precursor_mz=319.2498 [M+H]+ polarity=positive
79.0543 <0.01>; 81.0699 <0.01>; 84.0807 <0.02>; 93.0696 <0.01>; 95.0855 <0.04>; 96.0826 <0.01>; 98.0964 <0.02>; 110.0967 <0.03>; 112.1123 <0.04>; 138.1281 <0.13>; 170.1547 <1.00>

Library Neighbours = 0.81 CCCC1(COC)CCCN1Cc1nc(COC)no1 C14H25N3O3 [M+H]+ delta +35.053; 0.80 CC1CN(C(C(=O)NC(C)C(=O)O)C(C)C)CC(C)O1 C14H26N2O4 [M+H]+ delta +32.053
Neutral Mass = 318.2420
Candidate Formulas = C18H30N4O (+1.8 ppm), C16H35N2O2P (-3.4 ppm), C17H35ClN2O (-4.0 ppm), C17H34O5 (+6.0 ppm), C15H34N4OS (-8.8 ppm); 8 CHNOPSFCl formulas within 10 ppm
Formula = C18H30N4O
Fragments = 170.1547 C10H20NO+, 138.1281 C9H16N+, 95.0855 C7H11+
Smiles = COCCC1CCCCN(Cc2nnc(C3CC3)n2C2CC2)C1
Instrument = Bruker timsTOF Pro 2
Collision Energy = 40 eV
Ccs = 178.1
